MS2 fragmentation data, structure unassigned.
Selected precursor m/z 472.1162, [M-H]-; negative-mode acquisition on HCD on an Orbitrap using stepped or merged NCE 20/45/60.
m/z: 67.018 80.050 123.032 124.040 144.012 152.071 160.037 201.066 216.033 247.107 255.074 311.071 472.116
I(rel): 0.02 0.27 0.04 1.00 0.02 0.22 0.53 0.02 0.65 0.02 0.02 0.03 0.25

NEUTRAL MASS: 473.1232
PRECURSOR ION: C20H21F3N3O5S-
FRAGMENTS: 216.033 C8H10NO4S-; 124.040 C6H6NO2-; 80.050 C5H6N-
FORMULA: C20H22F3N3O5S
RDBE: 10
GROUPS: ester; amide; sulfonamide; benzene ring; pyrrolidine; trifluoromethyl
SMILES: CCOC(=O)c1cc(S(=O)(=O)N2CCCC2C(=O)Nc2cccc(C(F)(F)F)c2)cn1C
NAME: ETHYL 1-METHYL-4-[(2-{[3-(TRIFLUOROMETHYL)PHENYL]CARBAMOYL}PYRROLIDIN-1-YL)SULFONYL]-1H-PYRROLE-2-CARBOXYLATE
